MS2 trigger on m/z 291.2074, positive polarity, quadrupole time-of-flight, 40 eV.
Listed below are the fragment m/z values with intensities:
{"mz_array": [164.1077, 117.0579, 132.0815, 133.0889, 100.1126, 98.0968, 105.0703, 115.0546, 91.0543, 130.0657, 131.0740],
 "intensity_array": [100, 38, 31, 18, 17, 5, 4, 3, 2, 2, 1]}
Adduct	[M+H]+
Candidate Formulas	C10H26N8S (0.0 ppm), C14H27FN2O3 (-1.5 ppm), C17H26N2O2 (+2.4 ppm), C15H31O3P (-3.3 ppm), C12H27ClN6 (+5.3 ppm); 8 CHNOPSFCl formulas within 10 ppm
Formula	C17H26N2O2
Precursor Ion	C17H27N2O2+
Fragments	164.1077 C10H14NO+; 133.0889 C9H11N+; 132.0815 C9H10N+; 117.0579 C8H7N+; 105.0703 C8H9+; 100.1126 C6H14N+; 98.0968 C6H12N+
Smiles	COCc1cccc(NC(C)C(=O)N2CCC(C)CC2)c1
